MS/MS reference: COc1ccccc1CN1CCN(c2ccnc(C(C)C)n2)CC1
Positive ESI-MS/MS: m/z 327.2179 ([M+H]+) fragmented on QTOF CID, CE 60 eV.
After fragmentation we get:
#,m/z,intensity
1,91.0544,1.00
2,95.0602,0.24
3,107.0494,0.27
4,107.0609,0.31
5,121.0765,0.27
6,122.0842,0.65
7,150.1033,0.88
8,164.1190,0.52
9,178.1347,0.20
10,205.1456,0.24
Collision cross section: 187.8
